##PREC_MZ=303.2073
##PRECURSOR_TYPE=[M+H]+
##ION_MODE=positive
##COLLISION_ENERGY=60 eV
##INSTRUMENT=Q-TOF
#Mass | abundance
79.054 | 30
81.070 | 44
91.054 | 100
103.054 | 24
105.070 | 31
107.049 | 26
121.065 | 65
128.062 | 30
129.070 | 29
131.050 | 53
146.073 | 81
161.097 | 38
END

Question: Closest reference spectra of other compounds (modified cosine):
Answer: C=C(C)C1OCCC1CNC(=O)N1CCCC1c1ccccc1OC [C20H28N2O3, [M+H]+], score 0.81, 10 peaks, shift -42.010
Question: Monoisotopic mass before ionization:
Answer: 302.1994
Question: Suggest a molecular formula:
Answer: C18H26N2O2
Question: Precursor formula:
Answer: C18H27N2O2+
Question: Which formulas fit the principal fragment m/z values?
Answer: 161.097 C11H13O+, 146.073 C10H10O+, 131.050 C9H7O+, 121.065 C8H9O+, 105.070 C8H9+, 91.054 C7H7+, 81.070 C6H9+, 79.054 C6H7+
Question: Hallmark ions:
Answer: 91.054 = benzyl/tropylium
Question: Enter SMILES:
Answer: COc1ccccc1C1CCCN1C(=O)C1CCCC(N)C1
